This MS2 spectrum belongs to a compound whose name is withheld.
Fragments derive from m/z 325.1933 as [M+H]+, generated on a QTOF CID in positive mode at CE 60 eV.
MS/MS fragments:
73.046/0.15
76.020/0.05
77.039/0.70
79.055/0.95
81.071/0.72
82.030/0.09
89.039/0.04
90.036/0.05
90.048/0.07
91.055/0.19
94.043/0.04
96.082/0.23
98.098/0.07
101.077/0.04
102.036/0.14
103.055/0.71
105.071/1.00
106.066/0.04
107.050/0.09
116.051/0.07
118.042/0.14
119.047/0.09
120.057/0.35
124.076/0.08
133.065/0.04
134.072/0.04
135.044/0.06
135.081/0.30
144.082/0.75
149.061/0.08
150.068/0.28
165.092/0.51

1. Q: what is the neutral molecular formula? C17H25FN2O3
2. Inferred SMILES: C(=O)(NC(C)c1ccc(OC)cc1OC)N1CCCC(C)(F)C1
